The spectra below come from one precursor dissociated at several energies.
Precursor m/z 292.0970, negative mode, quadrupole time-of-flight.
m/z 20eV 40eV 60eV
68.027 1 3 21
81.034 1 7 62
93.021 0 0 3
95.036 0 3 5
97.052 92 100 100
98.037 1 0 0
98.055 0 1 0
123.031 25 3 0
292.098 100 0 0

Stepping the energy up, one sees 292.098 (C13H15ClN5O-) lose its lead to 97.052 (C3H5N4-).
ADDUCT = [M-H]-
FRAGMENTS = 123.031 C4H3N4O-, 97.052 C3H5N4-, 68.027 C2H2N3-
FORMULA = C13H16ClN5O
NAME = 2-(4-chlorophenyl)-2-(dimethylamino)-N-[(4H-1,2,4-triazol-3-yl)methyl]acetamide
SMILES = CN(C)C(C(=O)NCc1nnc[nH]1)c1ccc(Cl)cc1
